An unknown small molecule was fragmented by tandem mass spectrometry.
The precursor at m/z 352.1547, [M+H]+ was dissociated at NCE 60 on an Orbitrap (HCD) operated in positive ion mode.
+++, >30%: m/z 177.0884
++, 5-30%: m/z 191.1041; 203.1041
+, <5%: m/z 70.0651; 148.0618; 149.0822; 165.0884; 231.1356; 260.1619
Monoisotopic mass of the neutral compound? 351.1477
Q: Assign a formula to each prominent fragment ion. 203.1041 C9H11N6+; 191.1041 C8H11N6+; 177.0884 C7H9N6+
Which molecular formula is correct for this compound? C14H21N7O2S
Rings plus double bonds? 8
What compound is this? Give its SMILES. Cn1c(-c2ccn[nH]2)nnc1N1CCC(N2CCCS2(=O)=O)CC1
